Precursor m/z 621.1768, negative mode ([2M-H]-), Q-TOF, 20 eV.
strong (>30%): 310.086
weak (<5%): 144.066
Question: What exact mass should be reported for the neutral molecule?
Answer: 311.0924
Question: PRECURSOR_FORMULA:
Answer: C30H35Cl2N2O8-
Question: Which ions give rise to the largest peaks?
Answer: 310.086 C15H17ClNO4-
Question: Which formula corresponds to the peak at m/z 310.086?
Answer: C15H17ClNO4-
Question: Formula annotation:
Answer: C15H18ClNO4
Question: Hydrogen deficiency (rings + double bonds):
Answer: 7
Question: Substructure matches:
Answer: carboxylic acid, amide, benzene ring, morpholine, aryl chloride
Question: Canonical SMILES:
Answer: C1COC(CC(=O)O)CN1C(=O)Cc1c(C)cccc1Cl
